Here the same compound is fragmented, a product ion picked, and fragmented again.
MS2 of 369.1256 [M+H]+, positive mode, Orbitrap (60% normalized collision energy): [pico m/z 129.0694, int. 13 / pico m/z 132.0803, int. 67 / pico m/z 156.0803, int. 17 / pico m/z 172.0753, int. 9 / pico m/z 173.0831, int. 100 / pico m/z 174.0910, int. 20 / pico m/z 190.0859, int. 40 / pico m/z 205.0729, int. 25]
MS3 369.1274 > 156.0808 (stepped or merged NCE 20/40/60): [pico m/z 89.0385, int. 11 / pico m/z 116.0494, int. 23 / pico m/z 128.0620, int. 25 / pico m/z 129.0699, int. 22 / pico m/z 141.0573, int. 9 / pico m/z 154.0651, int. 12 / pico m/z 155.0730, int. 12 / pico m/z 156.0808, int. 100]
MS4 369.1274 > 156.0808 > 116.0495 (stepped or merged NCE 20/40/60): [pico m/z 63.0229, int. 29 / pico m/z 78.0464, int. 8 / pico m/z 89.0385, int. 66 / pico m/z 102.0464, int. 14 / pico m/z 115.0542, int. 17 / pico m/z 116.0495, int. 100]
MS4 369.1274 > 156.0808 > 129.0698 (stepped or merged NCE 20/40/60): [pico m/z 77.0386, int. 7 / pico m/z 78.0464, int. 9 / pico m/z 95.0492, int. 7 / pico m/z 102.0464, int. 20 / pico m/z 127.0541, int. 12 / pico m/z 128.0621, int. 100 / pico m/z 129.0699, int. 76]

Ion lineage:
C20H21N2O3S+ -(C9H11NO3S)-> C11H10N+ -(C3H4)-> C8H6N+
C20H21N2O3S+ -(C9H11NO3S)-> C11H10N+ -(CHN)-> C10H9+
{"formula": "C20H20N2O3S", "smiles": "Cc1cc(=O)[nH]c2c(C)cc(S(=O)(=O)N3CCc4ccccc4C3)cc12"}
